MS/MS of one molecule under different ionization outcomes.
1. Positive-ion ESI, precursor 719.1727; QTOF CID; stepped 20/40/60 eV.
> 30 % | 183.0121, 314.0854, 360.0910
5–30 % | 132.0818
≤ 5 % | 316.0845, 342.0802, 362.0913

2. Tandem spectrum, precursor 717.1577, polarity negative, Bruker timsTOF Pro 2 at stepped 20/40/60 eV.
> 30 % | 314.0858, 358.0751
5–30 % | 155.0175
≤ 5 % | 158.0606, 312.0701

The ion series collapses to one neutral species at 359.0827 from 719.1727 as [2M+H]+, 359.0825 from 717.1577 as [2M-H]-.
Formula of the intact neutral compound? C18H17NO5S
Assign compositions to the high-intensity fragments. from the [2M-H]- precursor, 358.0751 C18H16NO5S-, 314.0858 C17H16NO3S-, 312.0701 C17H14NO3S-, 158.0606 C10H8NO-, 155.0175 C7H7O2S-
Propose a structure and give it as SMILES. CS(=O)(=O)c1cccc(C(=O)N2Cc3ccccc3CC2C(=O)O)c1
